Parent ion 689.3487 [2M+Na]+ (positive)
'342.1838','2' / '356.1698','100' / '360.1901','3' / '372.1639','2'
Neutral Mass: 333.1801
Formula: C16H23N5O3
Instrument: Bruker timsTOF Pro 2
Collision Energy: stepped 20/40/60 eV
Ccs: 261.1
